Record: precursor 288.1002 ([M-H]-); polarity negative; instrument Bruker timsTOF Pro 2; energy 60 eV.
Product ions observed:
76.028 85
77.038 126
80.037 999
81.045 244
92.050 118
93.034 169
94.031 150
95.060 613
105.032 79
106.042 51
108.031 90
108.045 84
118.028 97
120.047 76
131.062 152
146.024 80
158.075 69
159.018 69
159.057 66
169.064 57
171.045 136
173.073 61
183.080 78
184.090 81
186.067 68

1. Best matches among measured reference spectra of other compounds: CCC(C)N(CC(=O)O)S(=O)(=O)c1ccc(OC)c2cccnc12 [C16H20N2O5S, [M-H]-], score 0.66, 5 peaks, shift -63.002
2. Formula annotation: C14H15N3O4
3. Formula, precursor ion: C14H14N3O4-
4. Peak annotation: 95.060 C5H7N2-, 94.031 C5H4NO-, 93.034 C6H5O-, 92.050 C6H6N-, 81.045 C4H5N2-
5. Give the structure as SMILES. OC(=O)C1c2ccoc2CCN1C(=O)c1cnc(C)n1C
6. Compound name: 5-(1,2-dimethyl-1H-imidazole-5-carbonyl)-4H,5H,6H,7H-furo[3,2-c]pyridine-4-carboxylic acid
